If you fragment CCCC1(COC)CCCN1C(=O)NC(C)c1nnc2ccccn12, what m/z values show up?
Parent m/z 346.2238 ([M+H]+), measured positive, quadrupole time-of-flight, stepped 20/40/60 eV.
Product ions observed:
mz:
82.0661 93.0458 102.0561 109.1022 110.0982 120.0567 124.1130 126.1288 128.0715 146.0722 152.1078 158.1548 184.1342 189.0780 346.2248
Abundance:
2 20 3 4 2 20 10 20 8 100 4 93 29 100 23
Collision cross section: 183.9
